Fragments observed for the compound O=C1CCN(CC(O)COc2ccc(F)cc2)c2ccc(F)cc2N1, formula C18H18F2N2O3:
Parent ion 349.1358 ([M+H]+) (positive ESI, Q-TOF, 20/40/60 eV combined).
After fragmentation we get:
112.0566	7
125.0500	11	C6H6FN2+
137.0518	31
138.0594	12
139.0668	9	C7H8FN2+
149.0505	11	C8H6FN2+
150.0592	7	C8H7FN2+
151.0664	45	C8H8FN2+
153.0831	36
164.0751	21
177.0831	21
178.0908	32
193.0778	9
195.0937	10
289.1161	11	C16H15F2N2O+
307.1258	100	C16H17F2N2O2+
331.1259	6	C18H17F2N2O2+
349.1364	53	C18H19F2N2O3+
CCS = 178.2
